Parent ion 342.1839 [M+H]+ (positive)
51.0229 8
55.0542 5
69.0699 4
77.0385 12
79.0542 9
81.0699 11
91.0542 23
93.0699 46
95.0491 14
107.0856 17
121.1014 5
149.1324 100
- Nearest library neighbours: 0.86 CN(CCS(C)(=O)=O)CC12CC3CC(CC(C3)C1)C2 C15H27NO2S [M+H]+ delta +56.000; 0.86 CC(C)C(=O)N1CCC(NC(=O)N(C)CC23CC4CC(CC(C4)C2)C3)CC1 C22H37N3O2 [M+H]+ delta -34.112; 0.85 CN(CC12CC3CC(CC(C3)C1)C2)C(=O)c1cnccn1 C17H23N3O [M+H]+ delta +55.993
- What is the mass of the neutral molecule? 341.1773
- Which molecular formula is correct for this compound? C16H27N3O3S
- SMILES: CC12CC3CC(C1)CC(C(=O)N1CCN(S(N)(=O)=O)CC1)(C3)C2
- Instrument: Orbitrap ID-X, MSn scans merged into one pseudo-MS2
- Which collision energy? merged NCE 20/30/40/60
